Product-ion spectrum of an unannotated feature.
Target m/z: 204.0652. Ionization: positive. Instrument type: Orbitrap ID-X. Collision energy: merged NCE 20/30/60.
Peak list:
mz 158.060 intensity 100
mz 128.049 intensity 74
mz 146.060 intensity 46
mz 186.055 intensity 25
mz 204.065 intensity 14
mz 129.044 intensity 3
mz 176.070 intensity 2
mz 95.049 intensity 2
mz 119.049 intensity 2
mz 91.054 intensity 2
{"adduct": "[M+H]+", "fragments": "186.055 C11H8NO2+; 158.060 C10H8NO+; 146.060 C9H8NO+; 128.049 C9H6N+", "formula": "C11H9NO3", "groups": "carboxylic acid; benzene ring; pyridine", "smiles": "O=C(O)Cn1ccc2ccccc2c1=O", "name": "2-(1-OXOISOQUINOLIN-2(1H)-YL)ACETIC ACID"}
